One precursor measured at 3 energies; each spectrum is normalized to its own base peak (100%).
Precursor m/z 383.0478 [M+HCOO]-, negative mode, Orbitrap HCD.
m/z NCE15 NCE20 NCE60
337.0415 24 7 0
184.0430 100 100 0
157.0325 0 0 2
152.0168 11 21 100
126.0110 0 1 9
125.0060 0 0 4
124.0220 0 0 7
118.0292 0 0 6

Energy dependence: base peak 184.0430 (C8H10NO2S-) at low CE -> 152.0168 (C7H6NOS-) at high CE.
fragments	337.0415 C15H14ClN2O3S-; 184.0430 C8H10NO2S-; 152.0168 C7H6NOS-
formula	C15H15ClN2O3S
smiles	COC(=O)c1c(NC(=O)Nc2cccc(Cl)c2)sc(C)c1C
name	methyl 2-{[(3-chloroanilino)carbonyl]amino}-4,5-dimethyl-3-thiophenecarboxylate
